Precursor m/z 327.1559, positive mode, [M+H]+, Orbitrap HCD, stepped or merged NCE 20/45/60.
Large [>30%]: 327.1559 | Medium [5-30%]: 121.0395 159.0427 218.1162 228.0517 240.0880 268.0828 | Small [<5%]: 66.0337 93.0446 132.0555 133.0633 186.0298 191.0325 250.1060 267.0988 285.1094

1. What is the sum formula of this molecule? C16H18N6O2
2. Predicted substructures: amide; pyridine
3. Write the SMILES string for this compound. CC(C)NC(=O)Cc1nnc2cc(-c3nc(C4CC4)no3)ccn12
4. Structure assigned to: 2-[7-(3-CYCLOPROPYL-1,2,4-OXADIAZOL-5-YL)-[1,2,4]TRIAZOLO[4,3-A]PYRIDIN-3-YL]-N-(PROPAN-2-YL)ACETAMIDE
